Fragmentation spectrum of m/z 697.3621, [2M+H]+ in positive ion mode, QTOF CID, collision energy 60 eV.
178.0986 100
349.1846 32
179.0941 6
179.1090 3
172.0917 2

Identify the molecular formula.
C18H22F2N4O
Functional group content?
urea; benzene ring; pyridine; aryl fluoride
What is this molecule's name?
1-[1-(2,5-difluorophenyl)ethyl]-3-{[2-(dimethylamino)pyridin-4-yl]methyl}-1-methylurea
SMILES:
c1(C(C)N(C)C(=O)NCc2ccnc(N(C)C)c2)cc(F)ccc1F
